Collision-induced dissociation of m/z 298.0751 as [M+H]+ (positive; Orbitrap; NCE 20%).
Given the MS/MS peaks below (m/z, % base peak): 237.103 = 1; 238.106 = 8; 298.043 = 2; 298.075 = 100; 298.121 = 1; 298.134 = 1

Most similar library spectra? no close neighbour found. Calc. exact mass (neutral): 297.0669. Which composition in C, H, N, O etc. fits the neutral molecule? C16H12ClN3O. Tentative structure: c1ccccc1-c1cccc(-n2cc(Cl)c(N)nc2=O)c1.
